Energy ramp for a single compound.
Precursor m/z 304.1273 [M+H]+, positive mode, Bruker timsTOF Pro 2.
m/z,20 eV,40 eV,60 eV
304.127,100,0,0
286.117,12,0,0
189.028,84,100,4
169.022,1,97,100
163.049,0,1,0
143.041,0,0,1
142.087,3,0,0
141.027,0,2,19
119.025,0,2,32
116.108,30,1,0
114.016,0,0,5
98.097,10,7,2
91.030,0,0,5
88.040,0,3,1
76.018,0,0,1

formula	C13H16F3N3O2
smiles	O=C(Nc1ccc(C(F)(F)F)nc1)N1CCCC(O)CC1
